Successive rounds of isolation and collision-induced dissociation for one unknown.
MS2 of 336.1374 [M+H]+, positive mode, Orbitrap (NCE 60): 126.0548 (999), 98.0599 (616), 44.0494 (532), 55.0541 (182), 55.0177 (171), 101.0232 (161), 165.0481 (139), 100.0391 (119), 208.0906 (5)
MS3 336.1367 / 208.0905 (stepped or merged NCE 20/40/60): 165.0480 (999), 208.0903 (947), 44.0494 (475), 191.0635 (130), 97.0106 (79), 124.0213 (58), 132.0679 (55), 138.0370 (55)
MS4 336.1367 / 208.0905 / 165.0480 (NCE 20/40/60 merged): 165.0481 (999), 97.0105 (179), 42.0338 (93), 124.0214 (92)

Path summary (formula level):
C16H22N3O3S+, minus C6H8O3 gives C10H14N3S+, minus C2H5N gives C8H9N2S+
Question: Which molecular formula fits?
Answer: C16H21N3O3S
Question: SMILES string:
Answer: CCOC(=O)CCC(=O)NCCn1nc(-c2cccs2)cc1C
